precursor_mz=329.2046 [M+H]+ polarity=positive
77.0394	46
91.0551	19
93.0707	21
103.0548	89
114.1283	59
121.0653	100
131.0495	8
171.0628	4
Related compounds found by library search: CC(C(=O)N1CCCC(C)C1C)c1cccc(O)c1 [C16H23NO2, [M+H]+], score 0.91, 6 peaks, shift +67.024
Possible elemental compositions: C12H24N8O3 (+0.6 ppm), C18H30FO2P (+1.8 ppm), C9H25FN8O4 (-2.9 ppm), C17H26F2N2O2 (+3.3 ppm), C16H28N2O5 (-7.6 ppm); 25 CHNOPSFCl formulas within 10 ppm
What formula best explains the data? C17H26F2N2O2
Fragment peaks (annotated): 121.0653 C8H9O+, 114.1283 C7H16N+, 103.0548 C8H7+
2D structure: CNC(CC(C)(C)C)C(=O)NC(C)c1cccc(OC(F)F)c1
Instrument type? Bruker timsTOF Pro 2
Collision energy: 60 eV
Collision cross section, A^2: 181.6
